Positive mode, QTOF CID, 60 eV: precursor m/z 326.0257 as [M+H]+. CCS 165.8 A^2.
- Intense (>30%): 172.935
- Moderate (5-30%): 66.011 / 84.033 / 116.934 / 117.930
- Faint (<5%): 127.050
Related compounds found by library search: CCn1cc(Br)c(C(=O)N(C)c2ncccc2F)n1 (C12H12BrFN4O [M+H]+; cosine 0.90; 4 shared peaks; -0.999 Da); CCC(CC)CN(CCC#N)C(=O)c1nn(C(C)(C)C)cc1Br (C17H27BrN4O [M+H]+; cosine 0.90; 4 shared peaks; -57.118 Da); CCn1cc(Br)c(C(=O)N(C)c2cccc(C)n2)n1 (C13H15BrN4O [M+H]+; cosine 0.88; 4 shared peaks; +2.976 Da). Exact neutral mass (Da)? 325.0174. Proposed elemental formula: C11H12BrN5O2. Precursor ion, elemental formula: C11H13BrN5O2+. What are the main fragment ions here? 172.935 C4H2BrN2O+. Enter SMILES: c1(OC)cncnc1NC(=O)c1c(Br)cnn1CC.
